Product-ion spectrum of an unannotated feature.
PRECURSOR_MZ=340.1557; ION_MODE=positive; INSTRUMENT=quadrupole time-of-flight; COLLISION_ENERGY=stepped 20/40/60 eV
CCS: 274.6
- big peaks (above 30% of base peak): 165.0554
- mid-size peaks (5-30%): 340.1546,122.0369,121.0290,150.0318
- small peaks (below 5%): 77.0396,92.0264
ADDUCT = [M+H]+
FORMULA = C20H21NO4
RDBE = 11
SMILES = COc1cccc(C(=O)N2CCC3(C2)OCc2ccccc23)c1OC
